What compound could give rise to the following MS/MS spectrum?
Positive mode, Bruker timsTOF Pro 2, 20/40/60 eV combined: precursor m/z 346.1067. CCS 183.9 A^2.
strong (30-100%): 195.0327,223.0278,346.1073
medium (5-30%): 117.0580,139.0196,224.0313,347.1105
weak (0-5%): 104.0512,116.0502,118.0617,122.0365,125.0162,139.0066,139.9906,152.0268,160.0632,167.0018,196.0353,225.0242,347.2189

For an [M+H]+ ion, the uncharged species has mass 346.1067 - 1.0073 = 345.0994 Da.
Formula: C16H16ClN5O2, +0.5 ppm, RDBE 11 (one of 77 candidates at 10 ppm).
Peak-by-peak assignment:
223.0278 C10H8ClN2O2+, loss of C6H9N3
195.0327 C9H8ClN2O+, loss of C7H9N3O
125.0162 C7H6Cl+, loss of C9H11N5O2; chlorobenzyl
117.0580 C8H7N+, loss of C8H10ClN4O2
Bond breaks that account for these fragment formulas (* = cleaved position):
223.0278 *C(=O)c1cc(N2CCNC2=O)ccc1Cl
195.0327 *c1cc(N2CCNC2=O)ccc1Cl
Assigned: 1-(4-chloro-3-{2H,4H,5H,6H,7H-pyrazolo[4,3-b]pyridine-4-carbonyl}phenyl)imidazolidin-2-one / C16H16ClN5O2 / O=C1NCCN1c1ccc(Cl)c(C(=O)N2CCCc3n[nH]cc32)c1
